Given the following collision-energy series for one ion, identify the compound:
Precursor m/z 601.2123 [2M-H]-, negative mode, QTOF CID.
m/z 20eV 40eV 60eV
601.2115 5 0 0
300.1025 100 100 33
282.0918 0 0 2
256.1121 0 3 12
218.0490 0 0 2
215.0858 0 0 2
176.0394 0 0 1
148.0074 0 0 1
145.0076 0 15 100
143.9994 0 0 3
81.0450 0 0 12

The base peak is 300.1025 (C12H18N3O4S-) when the collision energy is low and 145.0076 (C4H5N2O2S-) when it is high.
fragments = 300.1025 C12H18N3O4S-, 256.1121 C11H18N3O2S-, 145.0076 C4H5N2O2S-, 81.0450 C4H5N2-
formula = C12H19N3O4S
smiles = Cc1[nH]ncc1S(=O)(=O)N1CCCCCCC1C(=O)O
